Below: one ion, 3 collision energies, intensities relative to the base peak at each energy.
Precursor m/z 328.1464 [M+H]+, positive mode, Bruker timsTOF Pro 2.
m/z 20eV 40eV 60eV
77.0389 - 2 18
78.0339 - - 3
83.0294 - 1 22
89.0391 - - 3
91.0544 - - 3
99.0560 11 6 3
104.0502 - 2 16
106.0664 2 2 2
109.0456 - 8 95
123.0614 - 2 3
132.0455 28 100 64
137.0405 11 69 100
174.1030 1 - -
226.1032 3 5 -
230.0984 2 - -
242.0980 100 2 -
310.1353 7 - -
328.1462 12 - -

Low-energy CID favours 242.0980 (C15H13FNO+), whereas high-energy CID favours 137.0405 (C8H6FO+).
Propose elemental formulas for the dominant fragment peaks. 242.0980 C15H13FNO+; 137.0405 C8H6FO+; 109.0456 C7H6F+; 99.0560 C4H7N2O+; 77.0389 C6H5+. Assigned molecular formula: C18H18FN3O2. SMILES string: C(=O)(Nc1ccccc1CN1CCNC1=O)c1cc(C)ccc1F.
